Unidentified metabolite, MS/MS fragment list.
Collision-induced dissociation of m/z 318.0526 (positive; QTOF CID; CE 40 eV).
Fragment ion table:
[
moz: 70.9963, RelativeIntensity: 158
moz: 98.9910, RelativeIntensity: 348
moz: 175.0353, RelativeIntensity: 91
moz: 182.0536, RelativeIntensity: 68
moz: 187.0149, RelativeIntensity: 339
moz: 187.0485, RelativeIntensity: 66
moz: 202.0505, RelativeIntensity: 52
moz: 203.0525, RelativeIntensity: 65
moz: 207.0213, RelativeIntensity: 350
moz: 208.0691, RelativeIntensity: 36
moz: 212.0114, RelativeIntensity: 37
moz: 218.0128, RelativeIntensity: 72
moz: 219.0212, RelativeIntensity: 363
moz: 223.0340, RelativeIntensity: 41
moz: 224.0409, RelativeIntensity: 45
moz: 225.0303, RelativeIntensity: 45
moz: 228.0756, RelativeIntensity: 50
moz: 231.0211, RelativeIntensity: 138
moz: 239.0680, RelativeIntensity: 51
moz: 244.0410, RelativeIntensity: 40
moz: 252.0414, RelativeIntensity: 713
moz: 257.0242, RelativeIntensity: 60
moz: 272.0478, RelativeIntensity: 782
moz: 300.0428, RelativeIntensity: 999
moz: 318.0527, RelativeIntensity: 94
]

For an [M+H]+ ion, the uncharged species has mass 318.0526 - 1.0073 = 317.0453 Da.
Of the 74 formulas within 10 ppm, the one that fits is C12H10F3N3O2S (+2.3 ppm, RDBE 8).
The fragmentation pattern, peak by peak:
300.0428 C12H9F3N3OS+, loss of water (H2O)
272.0478 C11H9F3N3S+, loss of formic acid (or H2O + CO) (CH2O2)
231.0211 C11H7N2O2S+, loss of CH4F3N
219.0212 C10H7N2O2S+, loss of C2H4F3N
Annotated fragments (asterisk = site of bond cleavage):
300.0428 *C(=O)c1nc(C=Cc2cc(C(F)(F)F)nn2C)sc1C
272.0478 *c1nc(C=Cc2cc(C(F)(F)F)nn2C)sc1C
Confirmed: Cc1sc(C=Cc2cc(C(F)(F)F)nn2C)nc1C(=O)O (C12H10F3N3O2S).
